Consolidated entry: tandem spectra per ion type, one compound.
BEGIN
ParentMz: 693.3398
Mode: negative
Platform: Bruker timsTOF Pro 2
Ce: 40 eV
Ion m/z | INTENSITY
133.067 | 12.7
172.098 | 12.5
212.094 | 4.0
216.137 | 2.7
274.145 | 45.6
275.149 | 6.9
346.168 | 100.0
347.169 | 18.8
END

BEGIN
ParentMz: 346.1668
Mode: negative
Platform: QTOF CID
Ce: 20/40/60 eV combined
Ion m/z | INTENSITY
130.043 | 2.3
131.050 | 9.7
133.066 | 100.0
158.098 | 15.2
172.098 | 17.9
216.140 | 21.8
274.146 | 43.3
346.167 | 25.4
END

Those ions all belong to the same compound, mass 347.1735 from 693.3398 as [2M-H]-, 347.1741 from 346.1668 as [M-H]-.
1. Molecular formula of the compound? C19H25NO5
2. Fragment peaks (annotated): from the [M-H]- precursor, 274.146 C16H20NO3-, 216.140 C14H18NO-, 172.098 C8H14NO3-, 158.098 C11H12N-, 133.066 C9H9O-
3. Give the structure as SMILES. O=C(O)CCN(C(=O)COc1ccc2c(c1)CCC2)C1CCOCC1
4. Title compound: 3-[2-(2,3-dihydro-1H-inden-5-yloxy)-N-(oxan-4-yl)acetamido]propanoic acid
